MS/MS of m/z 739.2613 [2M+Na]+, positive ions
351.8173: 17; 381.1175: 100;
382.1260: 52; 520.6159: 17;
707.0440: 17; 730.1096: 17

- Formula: C14H17F3N6O2
- Best-matching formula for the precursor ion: C28H34F6N12NaO4+
- Instrument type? Bruker timsTOF Pro 2
- CE: 20 eV
- Collision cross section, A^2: 232.4
